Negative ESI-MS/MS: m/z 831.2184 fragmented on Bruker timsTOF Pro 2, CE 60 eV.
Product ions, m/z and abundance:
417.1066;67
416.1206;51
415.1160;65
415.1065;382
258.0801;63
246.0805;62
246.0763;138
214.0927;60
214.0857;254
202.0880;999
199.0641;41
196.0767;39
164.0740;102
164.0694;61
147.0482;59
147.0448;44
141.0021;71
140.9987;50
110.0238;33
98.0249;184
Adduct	[2M-H]-
Formula	C21H21ClN2O5
Fragments	415.1065 C21H20ClN2O5-, 246.0763 C13H12NO4-, 202.0880 C12H12NO2-, 199.0641 C9H12ClN2O-, 196.0767 C13H10NO-, 147.0448 C9H7O2-, 110.0238 C5H4NO2-, 98.0249 C4H4NO2-
Smiles	COc1ccc(Cl)cc1N1CC(C(=O)NC(Cc2ccccc2)C(=O)O)CC1=O
